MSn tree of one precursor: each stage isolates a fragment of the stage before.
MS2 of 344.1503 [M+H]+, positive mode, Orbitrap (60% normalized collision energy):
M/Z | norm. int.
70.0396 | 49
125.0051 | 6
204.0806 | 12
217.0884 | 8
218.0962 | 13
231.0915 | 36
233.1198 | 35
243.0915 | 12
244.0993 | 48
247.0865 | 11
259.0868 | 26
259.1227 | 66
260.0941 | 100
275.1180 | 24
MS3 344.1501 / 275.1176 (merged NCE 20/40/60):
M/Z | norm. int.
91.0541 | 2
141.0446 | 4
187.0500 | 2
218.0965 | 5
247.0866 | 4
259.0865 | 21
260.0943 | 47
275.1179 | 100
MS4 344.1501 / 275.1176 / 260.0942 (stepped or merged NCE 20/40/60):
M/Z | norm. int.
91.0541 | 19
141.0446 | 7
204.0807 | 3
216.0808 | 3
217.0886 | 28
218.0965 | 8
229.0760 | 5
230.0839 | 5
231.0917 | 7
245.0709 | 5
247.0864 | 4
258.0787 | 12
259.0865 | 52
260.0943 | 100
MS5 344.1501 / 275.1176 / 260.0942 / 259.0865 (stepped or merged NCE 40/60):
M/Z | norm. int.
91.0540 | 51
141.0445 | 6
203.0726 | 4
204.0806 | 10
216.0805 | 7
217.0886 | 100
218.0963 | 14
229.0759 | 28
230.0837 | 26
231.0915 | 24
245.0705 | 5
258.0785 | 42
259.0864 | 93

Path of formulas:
C20H18N5O+, minus C2H3N3 gives C18H15N2O+, minus CH3 gives C17H12N2O+, minus H gives C17H11N2O+
{"formula": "C20H17N5O", "smiles": "CCc1ccc(-c2cc(C(=O)Nn3cnnc3)c3ccccc3n2)cc1"}
